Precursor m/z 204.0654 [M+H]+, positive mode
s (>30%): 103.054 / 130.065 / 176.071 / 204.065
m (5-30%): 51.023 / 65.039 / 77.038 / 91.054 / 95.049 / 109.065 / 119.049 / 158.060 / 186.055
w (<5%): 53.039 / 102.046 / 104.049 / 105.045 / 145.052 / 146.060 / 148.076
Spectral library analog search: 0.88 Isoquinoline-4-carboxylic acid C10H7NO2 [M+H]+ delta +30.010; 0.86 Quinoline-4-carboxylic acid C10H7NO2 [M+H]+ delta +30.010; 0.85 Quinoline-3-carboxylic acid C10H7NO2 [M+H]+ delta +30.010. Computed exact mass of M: 203.0582. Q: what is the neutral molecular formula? C11H9NO3. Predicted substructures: carboxylic acid; benzene ring. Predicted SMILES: Cc1ccc(-c2ocnc2C(=O)O)cc1. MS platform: Orbitrap ID-X, MSn scans merged into one pseudo-MS2. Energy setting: stepped or merged NCE 20/30/40/60.
